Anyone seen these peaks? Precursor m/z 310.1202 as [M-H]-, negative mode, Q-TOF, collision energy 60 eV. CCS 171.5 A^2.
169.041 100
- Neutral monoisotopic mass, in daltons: 311.1270
- MolecularFormula: C17H17N3O3
- Fragment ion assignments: 169.041 C10H5N2O-
- Annotation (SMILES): N#Cc1cn(CC(=O)NCC2CCCO2)c2ccccc2c1=O
